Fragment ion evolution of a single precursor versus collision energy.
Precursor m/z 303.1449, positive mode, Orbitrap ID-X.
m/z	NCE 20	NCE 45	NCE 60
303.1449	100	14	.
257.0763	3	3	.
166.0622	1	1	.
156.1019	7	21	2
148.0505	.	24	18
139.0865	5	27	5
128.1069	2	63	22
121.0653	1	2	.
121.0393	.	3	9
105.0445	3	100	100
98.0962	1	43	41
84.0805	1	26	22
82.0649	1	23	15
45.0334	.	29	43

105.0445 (C6H5N2+) becomes the base peak at high energy, while 303.1449 (C15H19N4O3+) holds that role at low energy.
ADDUCT: [M+H]+
FRAGMENTS: 156.1019 C8H14NO2+; 148.0505 C7H6N3O+; 139.0865 C7H11N2O+; 128.1069 C7H14NO+; 105.0445 C6H5N2+; 98.0962 C6H12N+; 84.0805 C5H10N+; 82.0649 C5H8N+
FORMULA: C15H18N4O3
SMILES: COCC(=O)N1CCCCC1c1nc(-c2cccnc2)no1
NAME: 2-METHOXY-1-{2-[3-(PYRIDIN-3-YL)-1,2,4-OXADIAZOL-5-YL]PIPERIDIN-1-YL}ETHAN-1-ONE
